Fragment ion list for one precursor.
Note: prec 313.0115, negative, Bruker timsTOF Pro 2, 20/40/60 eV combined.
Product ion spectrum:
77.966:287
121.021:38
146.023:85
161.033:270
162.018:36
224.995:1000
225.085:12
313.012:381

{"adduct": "[M-H]-", "neutral_mass": "314.0184", "precursor_ion": "C9H8F3N2O5S-", "fragments": "224.995 C6H4F3N2O2S-, 146.023 C6H3F3N-, 77.966 NO2S-", "formula": "C9H9F3N2O5S", "rdbe": "5", "groups": "carboxylic acid, alcohol, sulfonamide, pyridine, trifluoromethyl", "smiles": "O=C(O)C(O)CNS(=O)(=O)c1cccnc1C(F)(F)F", "name": "(2S)-2-hydroxy-3-[2-(trifluoromethyl)pyridine-3-sulfonamido]propanoic acid"}
